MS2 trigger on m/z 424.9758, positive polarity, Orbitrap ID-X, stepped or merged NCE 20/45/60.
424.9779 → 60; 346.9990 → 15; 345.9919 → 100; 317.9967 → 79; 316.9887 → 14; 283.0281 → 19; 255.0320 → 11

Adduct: [M+H-H2O]+
Formula: C17H12Cl2N2O6S
Smiles: CS(=O)(=O)Oc1ccc2c(NC(N)=O)c(C(=O)c3ccc(Cl)cc3Cl)oc2c1
Name: Lirimilast
